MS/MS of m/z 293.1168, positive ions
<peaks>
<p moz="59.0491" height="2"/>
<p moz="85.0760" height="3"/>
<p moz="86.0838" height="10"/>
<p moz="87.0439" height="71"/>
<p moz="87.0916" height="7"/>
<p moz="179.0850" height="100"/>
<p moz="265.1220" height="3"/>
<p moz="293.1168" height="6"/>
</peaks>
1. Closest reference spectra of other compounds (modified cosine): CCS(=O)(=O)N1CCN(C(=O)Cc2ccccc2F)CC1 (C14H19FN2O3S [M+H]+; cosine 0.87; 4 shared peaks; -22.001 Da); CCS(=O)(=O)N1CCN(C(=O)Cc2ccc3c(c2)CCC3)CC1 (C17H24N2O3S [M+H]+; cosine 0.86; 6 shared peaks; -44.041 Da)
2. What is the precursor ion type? [M+H]+
3. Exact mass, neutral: 292.1093
4. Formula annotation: C11H20N2O5S
5. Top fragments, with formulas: 179.0850 C6H15N2O2S+; 87.0916 C4H11N2+; 87.0439 C4H7O2+; 86.0838 C4H10N2+; 85.0760 C4H9N2+
6. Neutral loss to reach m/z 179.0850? C5H6O3
7. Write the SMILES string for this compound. CCS(=O)(=O)N1CCN(C(=O)C2COCCO2)CC1
8. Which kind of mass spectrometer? Orbitrap ID-X
9. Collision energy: NCE 30
